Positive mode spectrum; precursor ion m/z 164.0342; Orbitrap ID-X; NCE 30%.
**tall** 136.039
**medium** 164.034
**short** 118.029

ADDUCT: [M+H]+
CANDIDATE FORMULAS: C8H5NO3 (-0.1 ppm), C6H7F2NS (+1.2 ppm)
FORMULA: C8H5NO3
NEUTRAL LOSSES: CO (carbon monoxide) to 136.039, CH2O2 (formic acid (or H2O + CO)) to 118.029
SMILES: O=C(O)c1nccc2occc12
